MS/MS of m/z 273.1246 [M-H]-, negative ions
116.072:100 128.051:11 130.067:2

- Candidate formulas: C15H18N2O3 (+0.5 ppm), C10H21F3N2OS (-2.9 ppm), C9H19N6O2P (+4.3 ppm); 19 CHNOPSFCl formulas within 10 ppm
- Elemental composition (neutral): C15H18N2O3
- Can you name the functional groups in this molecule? carboxylic acid; amide; benzene ring; indole
- Name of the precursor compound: 2-[2-(1H-indol-3-yl)acetamido]-3-methylbutanoic acid
- Candidate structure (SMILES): CC(C)C(NC(=O)Cc1c[nH]c2ccccc12)C(=O)O
- Taxonomic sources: Solanum lycopersicum
- MS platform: Bruker timsTOF Pro 2
- Collision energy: 40 eV
- CCS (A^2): 171.5
